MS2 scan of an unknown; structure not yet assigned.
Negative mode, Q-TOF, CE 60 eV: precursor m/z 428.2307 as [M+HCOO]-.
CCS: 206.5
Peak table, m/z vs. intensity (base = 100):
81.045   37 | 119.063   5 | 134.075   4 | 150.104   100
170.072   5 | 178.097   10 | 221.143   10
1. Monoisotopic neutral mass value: 383.2321
2. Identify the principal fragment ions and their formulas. 221.143 C11H17N4O-; 178.097 C9H12N3O-; 170.072 C10H8N3-; 150.104 C8H12N3-; 119.063 C7H7N2-; 81.045 C4H5N2-
3. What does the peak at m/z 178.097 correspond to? C9H12N3O-
4. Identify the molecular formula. C21H29N5O2
5. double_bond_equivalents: 10
6. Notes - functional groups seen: amide, urea, benzene ring, pyrrolidine, imidazole
7. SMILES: CCc1cccc(CNC(=O)N2CC(CNC(C)=O)C(c3cncn3C)C2)c1
